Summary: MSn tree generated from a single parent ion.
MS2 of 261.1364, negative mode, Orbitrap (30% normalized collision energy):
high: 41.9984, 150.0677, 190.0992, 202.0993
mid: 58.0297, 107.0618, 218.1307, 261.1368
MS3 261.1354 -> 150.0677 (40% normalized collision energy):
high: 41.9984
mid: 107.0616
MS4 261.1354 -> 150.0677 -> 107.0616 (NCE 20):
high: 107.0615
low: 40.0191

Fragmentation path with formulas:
C13H17N4O2- -(C6H9NO)-> C7H8N3O- -(CHNO)-> C6H7N2-
{"adduct": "[M-H]-", "formula": "C13H18N4O2", "smiles": "Cc1ncc(C(=O)NC2(CC(N)=O)CCC2)c(C)n1"}
